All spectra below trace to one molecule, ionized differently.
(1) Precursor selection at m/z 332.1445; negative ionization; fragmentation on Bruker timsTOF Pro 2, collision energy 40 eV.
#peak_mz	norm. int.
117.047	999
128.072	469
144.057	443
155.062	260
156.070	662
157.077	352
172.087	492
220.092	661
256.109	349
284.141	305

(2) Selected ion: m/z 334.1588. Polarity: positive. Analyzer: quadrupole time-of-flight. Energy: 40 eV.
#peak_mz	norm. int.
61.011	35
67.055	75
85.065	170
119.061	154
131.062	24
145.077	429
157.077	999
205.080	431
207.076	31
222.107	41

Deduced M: 333.1518 from 332.1445 as [M-H]-; 333.1515 from 334.1588 as [M+H]+.
{"formula": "C17H23N3O2S", "fragments": "from the [M+H]+ precursor, 205.080 C11H13N2S+, 157.077 C10H9N2+, 145.077 C9H9N2+, 119.061 C7H7N2+, 85.065 C5H9O+", "smiles": "CSCCC(NC(=O)C1CCOCC1)c1nc2ccccc2[nH]1"}
